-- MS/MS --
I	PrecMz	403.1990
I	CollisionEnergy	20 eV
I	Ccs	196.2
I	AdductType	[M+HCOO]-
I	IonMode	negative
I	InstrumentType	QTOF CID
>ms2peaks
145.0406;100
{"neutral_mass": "358.2005", "formula": "C19H26N4O3", "smiles": "CCN(CC(=O)NC(C)(C)C)C(=O)CCn1ncc(=O)c2ccccc21", "name": "N-[(tert-butylcarbamoyl)methyl]-N-ethyl-3-(4-oxo-1,4-dihydrocinnolin-1-yl)propanamide"}
